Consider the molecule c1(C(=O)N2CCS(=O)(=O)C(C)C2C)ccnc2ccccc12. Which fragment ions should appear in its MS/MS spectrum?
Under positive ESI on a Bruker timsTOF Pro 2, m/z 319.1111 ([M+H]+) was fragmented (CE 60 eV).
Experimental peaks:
mz,RelativeIntensity
77.039,16
91.055,12
121.065,66
129.058,64
130.066,100
143.074,34
144.081,32
156.081,17
CCS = 175.4
